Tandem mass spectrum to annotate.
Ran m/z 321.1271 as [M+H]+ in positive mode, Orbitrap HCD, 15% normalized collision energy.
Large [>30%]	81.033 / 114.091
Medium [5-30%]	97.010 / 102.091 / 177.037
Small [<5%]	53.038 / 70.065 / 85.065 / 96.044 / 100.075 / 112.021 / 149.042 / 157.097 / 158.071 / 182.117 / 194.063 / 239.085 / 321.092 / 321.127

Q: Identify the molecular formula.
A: C16H20N2O3S
Q: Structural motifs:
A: urea, furan, thiophene
Q: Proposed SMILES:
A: o1cccc1CN(C(=O)NCc1cccs1)C1CCOCC1
